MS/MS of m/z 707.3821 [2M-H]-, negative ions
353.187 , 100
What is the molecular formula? C21H26N2O3. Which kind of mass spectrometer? Bruker timsTOF Pro 2. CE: 20 eV. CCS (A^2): 261.6.
